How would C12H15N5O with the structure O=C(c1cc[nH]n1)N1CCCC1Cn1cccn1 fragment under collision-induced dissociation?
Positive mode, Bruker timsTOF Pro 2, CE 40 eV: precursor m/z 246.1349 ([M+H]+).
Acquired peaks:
84.0812 (444, C5H10N+), 95.0245 (999, C4H3N2O+), 178.0982 (640, C9H12N3O+)
CCS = 151.3
